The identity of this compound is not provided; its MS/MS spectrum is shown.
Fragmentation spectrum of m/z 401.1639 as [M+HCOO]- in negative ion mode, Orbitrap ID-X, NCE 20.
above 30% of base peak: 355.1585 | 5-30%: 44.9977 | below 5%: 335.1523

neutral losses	CH2O2 (formic acid from the adduct) to 355.1585
formula	C16H22F2N4O3
smiles	O=C(Nc1ccn(CC(=O)N2CCOCC2)n1)C1CCC(F)(F)CC1
name	4,4-difluoro-N-{1-[2-(morpholin-4-yl)-2-oxoethyl]-1H-pyrazol-3-yl}cyclohexane-1-carboxamide
